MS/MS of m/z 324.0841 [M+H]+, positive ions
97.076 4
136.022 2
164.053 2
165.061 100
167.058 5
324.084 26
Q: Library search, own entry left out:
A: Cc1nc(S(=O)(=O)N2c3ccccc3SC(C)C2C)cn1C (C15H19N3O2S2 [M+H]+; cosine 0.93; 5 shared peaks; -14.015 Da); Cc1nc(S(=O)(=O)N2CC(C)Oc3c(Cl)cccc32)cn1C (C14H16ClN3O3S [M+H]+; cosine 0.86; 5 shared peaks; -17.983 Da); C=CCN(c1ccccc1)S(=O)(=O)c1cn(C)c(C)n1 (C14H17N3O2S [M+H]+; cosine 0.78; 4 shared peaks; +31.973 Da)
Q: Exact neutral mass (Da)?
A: 323.0762
Q: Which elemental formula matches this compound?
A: C14H17N3O2S2
Q: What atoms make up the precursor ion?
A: C14H18N3O2S2+
Q: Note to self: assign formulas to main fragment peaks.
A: 165.061 C9H11NS+, 97.076 C5H9N2+
Q: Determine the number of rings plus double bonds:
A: 8
Q: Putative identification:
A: 4-[(1,2-dimethyl-1H-imidazol-4-yl)sulfonyl]-2-methyl-3,4-dihydro-2H-1,4-benzothiazine
Q: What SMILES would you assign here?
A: Cc1nc(S(=O)(=O)N2CC(C)Sc3ccccc32)cn1C
Q: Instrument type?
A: Bruker timsTOF Pro 2
Q: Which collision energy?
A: 20 eV
Q: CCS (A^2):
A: 167.2
